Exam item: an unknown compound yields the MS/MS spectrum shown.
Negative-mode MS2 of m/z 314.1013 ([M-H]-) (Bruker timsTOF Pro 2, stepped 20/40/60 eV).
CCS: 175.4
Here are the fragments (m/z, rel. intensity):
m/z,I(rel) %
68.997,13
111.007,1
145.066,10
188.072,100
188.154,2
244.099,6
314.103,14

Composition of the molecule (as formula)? C15H16F3NO3. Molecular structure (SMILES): Cc1cc2cc(C(=O)NCCC(O)C(F)(F)F)oc2cc1C.
